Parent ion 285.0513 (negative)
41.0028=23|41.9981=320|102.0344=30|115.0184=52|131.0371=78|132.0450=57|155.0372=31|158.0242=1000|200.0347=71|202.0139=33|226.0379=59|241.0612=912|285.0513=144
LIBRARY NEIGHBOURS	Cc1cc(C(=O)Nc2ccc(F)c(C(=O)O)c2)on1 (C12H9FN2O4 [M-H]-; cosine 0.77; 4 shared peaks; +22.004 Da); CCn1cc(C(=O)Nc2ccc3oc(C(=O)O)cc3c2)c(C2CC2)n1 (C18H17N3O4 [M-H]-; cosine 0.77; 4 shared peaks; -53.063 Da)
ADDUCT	[M-H]-
FORMULA	C14H10N2O5
FRAGMENTS	241.0612 C13H9N2O3-, 226.0379 C12H6N2O3-, 158.0242 C9H4NO2-, 131.0371 C8H5NO-, 41.9981 CNO-
SMILES	Cc1cc(C(=O)Nc2ccc3oc(C(=O)O)cc3c2)on1
INSTRUMENT	Orbitrap ID-X
COLLISION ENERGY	merged NCE 15/20/60
